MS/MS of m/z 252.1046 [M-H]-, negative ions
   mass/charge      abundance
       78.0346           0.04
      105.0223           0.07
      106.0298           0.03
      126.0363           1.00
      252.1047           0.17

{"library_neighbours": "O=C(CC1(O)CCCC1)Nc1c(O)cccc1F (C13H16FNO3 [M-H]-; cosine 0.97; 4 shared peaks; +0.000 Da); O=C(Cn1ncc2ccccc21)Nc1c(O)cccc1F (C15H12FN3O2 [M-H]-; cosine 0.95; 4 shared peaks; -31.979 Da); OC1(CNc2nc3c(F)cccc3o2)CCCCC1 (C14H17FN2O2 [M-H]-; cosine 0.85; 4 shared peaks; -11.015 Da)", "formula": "C13H16FNO3", "fragments": "126.0363 C6H5FNO-; 105.0223 C6H3NO-; 78.0346 C5H4N-", "groups": "amide, phenol, benzene ring, aryl fluoride", "smiles": "O=C(CC1CCOCC1)Nc1c(O)cccc1F", "instrument": "Bruker timsTOF Pro 2", "collision_energy": "20/40/60 eV combined", "ccs": "157.2"}
